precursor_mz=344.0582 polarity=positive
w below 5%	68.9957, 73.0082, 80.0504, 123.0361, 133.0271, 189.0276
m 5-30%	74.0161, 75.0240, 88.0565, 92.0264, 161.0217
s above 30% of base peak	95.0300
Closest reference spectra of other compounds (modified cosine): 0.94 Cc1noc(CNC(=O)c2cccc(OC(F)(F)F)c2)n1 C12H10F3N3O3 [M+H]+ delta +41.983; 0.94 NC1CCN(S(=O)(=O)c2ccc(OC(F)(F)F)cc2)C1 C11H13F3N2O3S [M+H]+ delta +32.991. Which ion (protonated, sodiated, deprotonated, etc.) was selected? [M+H]+. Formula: C12H13F4NO4S. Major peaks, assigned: 123.0361 C3H9NO2S+, 88.0565 C4H7FN+. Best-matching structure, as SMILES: O=S(=O)(c1cccc(OC(F)(F)F)c1)N1CC(F)CC1CO. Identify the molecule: [(2S,4S)-4-fluoro-1-[3-(trifluoromethoxy)benzenesulfonyl]pyrrolidin-2-yl]methanol. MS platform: Bruker timsTOF Pro 2. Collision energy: 60 eV. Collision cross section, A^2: 164.2.
